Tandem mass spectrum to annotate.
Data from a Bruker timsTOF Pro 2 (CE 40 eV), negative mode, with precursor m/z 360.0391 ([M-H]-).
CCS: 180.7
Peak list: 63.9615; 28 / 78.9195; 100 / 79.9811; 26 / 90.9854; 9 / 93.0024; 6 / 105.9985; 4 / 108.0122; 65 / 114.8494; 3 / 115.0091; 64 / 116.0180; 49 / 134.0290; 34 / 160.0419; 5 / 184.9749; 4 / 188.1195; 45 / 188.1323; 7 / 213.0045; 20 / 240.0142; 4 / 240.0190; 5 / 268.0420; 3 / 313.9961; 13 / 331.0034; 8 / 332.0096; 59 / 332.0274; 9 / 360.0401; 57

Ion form [M-H]-; neutral M computed as 360.0391 + 1.0073 = 361.0464.
Elemental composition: C13H20BrN3O2S, +1.2 ppm, RDBE 5.
Diagnostic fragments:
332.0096 C11H15BrN3O2S-, loss of ethylene (C2H4)
116.0180 C4H6NOS-, loss of C9H13BrN2O
115.0091 C4H5NOS-, loss of C9H14BrN2O
108.0122 C2H6NO2S-, loss of C11H13BrN2
78.9195 Br-, loss of C13H19N3O2S; bromide
Annotated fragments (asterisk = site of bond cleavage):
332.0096 *S(=O)(=O)NC1CCN(c2ccc(Br)c(C)n2)CC1
108.0122 *NS(=O)(=O)CC
Output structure CCS(=O)(=O)NC1CCN(c2ccc(Br)c(C)n2)CC1, formula C13H20BrN3O2S.
